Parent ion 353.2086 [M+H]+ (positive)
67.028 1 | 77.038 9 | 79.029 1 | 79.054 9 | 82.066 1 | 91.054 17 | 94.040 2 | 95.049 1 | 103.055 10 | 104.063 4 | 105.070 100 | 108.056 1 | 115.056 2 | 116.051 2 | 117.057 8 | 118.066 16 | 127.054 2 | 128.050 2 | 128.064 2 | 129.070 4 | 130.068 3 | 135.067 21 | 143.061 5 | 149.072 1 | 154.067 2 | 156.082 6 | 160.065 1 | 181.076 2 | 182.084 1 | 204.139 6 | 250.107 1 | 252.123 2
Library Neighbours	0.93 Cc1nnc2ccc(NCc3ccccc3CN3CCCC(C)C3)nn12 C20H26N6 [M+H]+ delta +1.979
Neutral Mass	352.2012
Formula	C19H24N6O
Fragments	135.067 C6H7N4+; 118.066 C8H8N+; 117.057 C8H7N+; 105.070 C8H9+; 103.055 C8H7+; 91.054 C7H7+; 79.054 C6H7+; 77.038 C6H5+
Groups	alcohol, tertiary amine, benzene ring, piperidine
Smiles	Cc1nnc2ccc(NCc3ccccc3CN3CCC(O)CC3)nn12
Instrument	Bruker timsTOF Pro 2
Collision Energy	60 eV
Ccs	187.6
